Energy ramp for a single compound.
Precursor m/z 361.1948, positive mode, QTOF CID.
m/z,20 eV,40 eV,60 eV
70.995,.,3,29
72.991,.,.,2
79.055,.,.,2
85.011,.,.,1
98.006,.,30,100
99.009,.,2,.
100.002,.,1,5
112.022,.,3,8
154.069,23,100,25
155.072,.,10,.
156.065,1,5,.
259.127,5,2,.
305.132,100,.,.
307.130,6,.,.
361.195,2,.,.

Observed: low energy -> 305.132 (C16H21N2O2S+) base peak; high energy -> 98.006 (C4H4NS+) base peak.
{"adduct": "[M+H]+", "fragments": "305.132 C16H21N2O2S+, 154.069 C8H12NS+, 98.006 C4H4NS+", "formula": "C20H28N2O2S", "smiles": "CC(C)(C)OC(=O)C(NCc1csc(C(C)(C)C)n1)c1ccccc1"}
